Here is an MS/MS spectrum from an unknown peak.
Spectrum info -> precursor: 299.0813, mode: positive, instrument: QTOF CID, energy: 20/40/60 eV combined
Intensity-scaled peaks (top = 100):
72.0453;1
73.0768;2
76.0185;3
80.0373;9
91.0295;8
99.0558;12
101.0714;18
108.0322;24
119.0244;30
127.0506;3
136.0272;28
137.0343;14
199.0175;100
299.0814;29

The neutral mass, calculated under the [M+H]+ assumption, is 299.0813 - 1.0073 = 298.0740 Da.
Accurate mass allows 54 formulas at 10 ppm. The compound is C11H14N4O4S (+1.5 ppm, 7 rings plus double bonds).
Proposed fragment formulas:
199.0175 C7H7N2O3S+, loss of C4H8N2O
127.0506 C5H7N2O2+, loss of C6H8N2O2S
119.0244 C6H3N2O+, loss of C5H12N2O3S
108.0322 C5H4N2O+, loss of C6H11N2O3S
101.0714 C4H9N2O+, loss of C7H6N2O3S
99.0558 C4H7N2O+, loss of C7H8N2O3S
91.0295 C5H3N2+, loss of C6H12N2O4S
80.0373 C4H4N2+, loss of C7H11N2O4S
Fragmentation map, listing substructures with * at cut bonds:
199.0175 *C(=O)Nc1ccc(S(C)(=O)=O)nc1
127.0506 *C(=O)N1CCNC(=O)C1
119.0244 *C(=O)Nc1ccc(*)nc1
101.0714 *N1CCNC(=O)C1
These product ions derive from CS(=O)(=O)c1ccc(NC(=O)N2CCNC(=O)C2)cn1, molecular formula C11H14N4O4S.
